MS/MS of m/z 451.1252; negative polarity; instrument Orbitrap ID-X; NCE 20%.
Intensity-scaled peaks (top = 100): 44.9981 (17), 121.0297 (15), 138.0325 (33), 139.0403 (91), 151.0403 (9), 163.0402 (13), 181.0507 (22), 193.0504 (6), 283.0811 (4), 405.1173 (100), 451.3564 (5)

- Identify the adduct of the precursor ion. [M+HCOO]-
- State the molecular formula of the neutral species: C20H22O9
- Contained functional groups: ester, phenol, alcohol, glycoside, benzene ring
- Compound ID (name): Nigracin
- Proposed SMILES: O=C(OCC1OC(Oc2ccc(O)cc2CO)C(O)C(O)C1O)c1ccccc1
